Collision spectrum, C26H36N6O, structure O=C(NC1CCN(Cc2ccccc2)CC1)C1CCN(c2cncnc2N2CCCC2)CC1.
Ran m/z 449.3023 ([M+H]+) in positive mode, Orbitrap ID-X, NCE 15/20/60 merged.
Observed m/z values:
- Large, > 30 %: 91.0541 [C7H7+]; 449.3020 [C26H37N6O+]
- Medium, 5–30 %: 82.0650 [C5H8N+]; 150.1024 [C8H12N3+]; 151.1103 [C8H13N3+]; 174.1277 [C12H16N+]
- Small, ≤ 5 %: 123.0790 [C6H9N3+]; 163.0977 [C8H11N4+]; 172.1120 [C12H14N+]; 231.1605 [C13H19N4+]; 259.1552 [C14H19N4O+]
